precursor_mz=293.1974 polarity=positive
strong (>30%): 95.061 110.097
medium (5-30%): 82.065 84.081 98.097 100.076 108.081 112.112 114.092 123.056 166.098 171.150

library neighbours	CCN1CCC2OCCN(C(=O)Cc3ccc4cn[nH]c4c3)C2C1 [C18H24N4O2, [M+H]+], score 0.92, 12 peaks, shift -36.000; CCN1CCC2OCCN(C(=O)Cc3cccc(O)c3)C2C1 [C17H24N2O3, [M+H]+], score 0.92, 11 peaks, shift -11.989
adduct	[M+H]+
neutral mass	292.1899
formula	C15H24N4O2
groups	amide; tertiary amine; piperidine; morpholine; pyrazole
smiles	C1CN(CC)CC2OCCN(C(=O)Cc3cnn(C)c3)C12
instrument	Bruker timsTOF Pro 2
collision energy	40 eV
ccs	171.3
